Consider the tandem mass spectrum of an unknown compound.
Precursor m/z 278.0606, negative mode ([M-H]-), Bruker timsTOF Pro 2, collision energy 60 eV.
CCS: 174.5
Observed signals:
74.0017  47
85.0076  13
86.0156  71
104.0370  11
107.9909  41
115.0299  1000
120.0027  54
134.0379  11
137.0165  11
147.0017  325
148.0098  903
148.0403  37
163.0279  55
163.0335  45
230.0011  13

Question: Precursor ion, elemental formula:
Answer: C12H12N3O3S-
Question: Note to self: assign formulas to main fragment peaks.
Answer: 163.0335 C8H7N2S-; 148.0098 C7H4N2S-; 147.0017 C7H3N2S-
Question: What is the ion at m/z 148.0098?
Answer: C7H4N2S-
Question: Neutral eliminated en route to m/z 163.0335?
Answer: C4H5NO3
Question: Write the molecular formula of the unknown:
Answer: C12H13N3O3S
Question: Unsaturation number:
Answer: 8
Question: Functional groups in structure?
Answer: carboxylic acid, amide, thiophene, pyrazole
Question: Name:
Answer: (2R)-2-{[1-methyl-3-(thiophen-2-yl)-1H-pyrazol-4-yl]formamido}propanoic acid
Question: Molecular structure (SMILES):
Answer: CC(NC(=O)c1cn(C)nc1-c1cccs1)C(=O)O
